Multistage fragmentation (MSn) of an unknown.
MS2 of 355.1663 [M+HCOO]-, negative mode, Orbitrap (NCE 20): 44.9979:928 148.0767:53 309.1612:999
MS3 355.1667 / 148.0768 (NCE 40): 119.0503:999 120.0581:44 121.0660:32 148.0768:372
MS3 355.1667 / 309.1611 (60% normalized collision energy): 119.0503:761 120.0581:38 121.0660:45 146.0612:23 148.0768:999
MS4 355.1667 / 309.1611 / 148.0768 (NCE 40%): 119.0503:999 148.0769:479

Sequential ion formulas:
C20H23N2O4-, minus C11H13NO3 gives C9H10NO-
C20H23N2O4-, minus CH2O2 gives C19H21N2O2-, minus C10H11NO gives C9H10NO-
formula	C19H22N2O2
smiles	Cc1cccc(CCNC(=O)N2CCc3ccc(O)cc3C2)c1
